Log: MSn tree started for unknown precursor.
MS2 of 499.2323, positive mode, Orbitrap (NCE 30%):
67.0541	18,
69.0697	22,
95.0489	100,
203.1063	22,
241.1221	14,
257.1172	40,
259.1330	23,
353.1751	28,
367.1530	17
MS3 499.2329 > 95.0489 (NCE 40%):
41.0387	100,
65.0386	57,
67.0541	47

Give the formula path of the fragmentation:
C28H35O8+ -(C22H28O7)-> C6H7O+
- Adduct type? [M+H]+
- What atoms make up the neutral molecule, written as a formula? C28H34O8
- Name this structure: Dihydrotrichotetronine
- Structure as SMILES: CC=CC=CC(O)=C1C(=O)C2(C)C(=O)C(C)(O)C1C(C1(C)OC(=O)C(C)=C1O)C2C(=O)CCC=CC
- Detected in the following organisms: Trichoderma citrinoviride
